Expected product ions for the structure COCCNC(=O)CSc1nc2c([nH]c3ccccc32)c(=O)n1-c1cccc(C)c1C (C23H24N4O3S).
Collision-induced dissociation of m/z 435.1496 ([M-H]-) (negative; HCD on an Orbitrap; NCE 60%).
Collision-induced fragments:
(304.054 : 100) (C17H10N3OS-)
(286.097 : 74)
(57.975 : 51) (CNS-)
(285.089 : 48)
(319.078 : 34)
(258.103 : 17) (C17H12N3-)
